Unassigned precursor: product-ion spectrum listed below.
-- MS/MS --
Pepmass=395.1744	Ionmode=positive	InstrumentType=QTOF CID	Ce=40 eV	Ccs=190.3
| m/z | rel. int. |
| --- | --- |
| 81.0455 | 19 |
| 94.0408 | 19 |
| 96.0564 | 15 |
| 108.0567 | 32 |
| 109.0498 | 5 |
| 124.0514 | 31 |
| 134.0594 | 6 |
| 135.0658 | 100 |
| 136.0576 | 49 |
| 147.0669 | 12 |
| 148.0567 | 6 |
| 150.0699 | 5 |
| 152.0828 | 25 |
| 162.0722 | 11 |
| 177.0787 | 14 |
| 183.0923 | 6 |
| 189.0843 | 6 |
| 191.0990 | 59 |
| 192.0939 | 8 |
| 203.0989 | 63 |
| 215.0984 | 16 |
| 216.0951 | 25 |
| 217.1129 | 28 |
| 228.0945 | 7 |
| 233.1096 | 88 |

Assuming [M+H]+, what neutral mass results? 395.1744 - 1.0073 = 394.1671 Da.
Taking C19H19FN8O from the 109 candidates at 10 ppm (+1.4 ppm error, RDBE 14).
My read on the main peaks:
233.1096 C13H14FN2O+, loss of C6H6N6
228.0945 C13H11FN3+, loss of C6H9N5O
217.1129 C13H14FN2+, loss of C6H6N6O
216.0951 C12H11FN3+, loss of C7H9N5O
215.0984 C13H12FN2+, loss of C6H8N6O
203.0989 C12H12FN2+, loss of C7H8N6O
191.0990 C11H12FN2+, loss of C8H8N6O
189.0843 C11H10FN2+, loss of C8H10N6O
134.0594 C8H8NO+, loss of C11H12FN7
Rough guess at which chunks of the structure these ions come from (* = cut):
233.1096 *OCC(*)c1c(C)nn(-c2ccccc2F)c1C
217.1129 *CC(*)c1c(C)nn(-c2ccccc2F)c1C
215.0984 *CC(*)c1c(C)nn(-c2ccccc2F)c1C
203.0989 *C(*)c1c(C)nn(-c2ccccc2F)c1C
Annotation: Cc1nn(-c2ccccc2F)c(C)c1C1COCCN1c1nccn2nnnc12, C19H19FN8O
